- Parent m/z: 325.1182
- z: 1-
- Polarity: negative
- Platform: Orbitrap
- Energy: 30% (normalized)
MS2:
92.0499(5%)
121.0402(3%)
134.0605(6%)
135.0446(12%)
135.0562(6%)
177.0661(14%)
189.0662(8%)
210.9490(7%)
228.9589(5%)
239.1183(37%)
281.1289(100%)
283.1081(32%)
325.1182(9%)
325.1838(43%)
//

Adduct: [M-H]-
Neutral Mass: 326.1267
Candidate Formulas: C13H27ClN2OS2 (+0.4 ppm), C12H27N2O2PS2 (+1.0 ppm), C8H20Cl2N10 (+1.6 ppm), C18H18N2O4 (-3.6 ppm), C11H23N2O7P (+3.6 ppm); 27 CHNOPSFCl formulas within 5 ppm
Formula: C18H18N2O4
Precursor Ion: C18H17N2O4-
Neutral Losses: C2H2O (ketene) to 283.1081, CO2 (carbon dioxide) to 281.1289
Smiles: c1cc(C(=O)O)ccc1CCNC(=O)c1ccc(NC(C)=O)cc1
